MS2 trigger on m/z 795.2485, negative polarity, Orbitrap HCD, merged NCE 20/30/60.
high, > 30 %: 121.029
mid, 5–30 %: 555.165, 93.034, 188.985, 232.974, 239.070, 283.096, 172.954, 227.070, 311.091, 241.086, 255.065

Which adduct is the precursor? [M-H]-
What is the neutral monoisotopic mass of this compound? 796.2578
Provide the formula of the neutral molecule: C40H44O17
Q: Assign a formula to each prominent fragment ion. 555.165 C32H27O9-; 283.096 C17H15O4-; 239.070 C15H11O3-; 121.029 C7H5O2-; 93.034 C6H5O-
double_bond_equivalents: 19
What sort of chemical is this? Phenylpropanoids and polyketides > Stilbenes > Stilbene glycosides
Output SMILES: OCC1OC(c2c(O)cc(C3C(c4ccc(O)cc4)OC(c4ccc(O)cc4)C3c3cc(O)c(C4OC(CO)C(O)C(O)C4O)c(O)c3)cc2O)C(O)C(O)C1O
Proposed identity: challenge-187
